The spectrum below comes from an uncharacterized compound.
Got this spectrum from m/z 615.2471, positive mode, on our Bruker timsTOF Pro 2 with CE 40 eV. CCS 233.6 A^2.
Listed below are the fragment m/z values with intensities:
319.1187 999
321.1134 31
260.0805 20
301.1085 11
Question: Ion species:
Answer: [2M+Na]+
Question: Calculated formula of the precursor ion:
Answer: C30H42Cl2N4NaO4+
Question: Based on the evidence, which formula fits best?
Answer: C15H21ClN2O2
Question: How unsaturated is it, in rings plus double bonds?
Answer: 6
Question: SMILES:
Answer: Cc1cccc(Cl)c1CN1CCCC(O)(CC(N)=O)C1
